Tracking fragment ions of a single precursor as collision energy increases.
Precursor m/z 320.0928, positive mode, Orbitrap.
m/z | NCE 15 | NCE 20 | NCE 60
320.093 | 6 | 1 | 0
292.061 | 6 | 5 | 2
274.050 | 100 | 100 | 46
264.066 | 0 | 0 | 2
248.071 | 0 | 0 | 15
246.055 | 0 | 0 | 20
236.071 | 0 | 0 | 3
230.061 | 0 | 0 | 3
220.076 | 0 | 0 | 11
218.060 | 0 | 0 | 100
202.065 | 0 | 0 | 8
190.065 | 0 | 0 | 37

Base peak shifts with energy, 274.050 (C17H8NO3+) first, then 218.060 (C15H8NO+) at the top of the ramp.
ADDUCT: [M+H]+
FRAGMENTS: 274.050 C17H8NO3+; 248.071 C16H10NO2+; 246.055 C16H8NO2+; 220.076 C15H10NO+; 218.060 C15H8NO+; 190.065 C14H8N+
FORMULA: C19H13NO4
CLASS: Benzenoids > Anthracenes
SMILES: CCOC(=O)c1c2c3c(cccc3[nH]c1=O)C(=O)c1ccccc1-2
NAME: NQDI-1
